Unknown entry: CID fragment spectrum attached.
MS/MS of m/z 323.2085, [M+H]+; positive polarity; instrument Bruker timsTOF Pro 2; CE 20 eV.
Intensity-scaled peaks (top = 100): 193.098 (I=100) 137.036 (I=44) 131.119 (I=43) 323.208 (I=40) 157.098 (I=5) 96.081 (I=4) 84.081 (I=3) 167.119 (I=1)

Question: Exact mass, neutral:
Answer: 322.2005
Question: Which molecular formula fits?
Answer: C16H26N4O3
Question: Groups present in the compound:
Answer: alcohol, tertiary amine, urea, pyridine, pyrrolidine
Question: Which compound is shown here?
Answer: 3-[(3-hydroxy-1-methylpyrrolidin-3-yl)methyl]-1-[6-(2-methylpropoxy)pyridin-3-yl]urea
Question: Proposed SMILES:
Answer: c1nc(OCC(C)C)ccc1NC(=O)NCC1(O)CCN(C)C1
